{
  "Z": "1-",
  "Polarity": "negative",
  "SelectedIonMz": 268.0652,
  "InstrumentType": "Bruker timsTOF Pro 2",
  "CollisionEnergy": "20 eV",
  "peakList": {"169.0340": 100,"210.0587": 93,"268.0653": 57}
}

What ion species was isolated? [M-H-H2O]-. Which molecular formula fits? C12H17NO5S. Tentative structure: O=C(O)C(CCO)NS(=O)(=O)c1ccccc1CC.
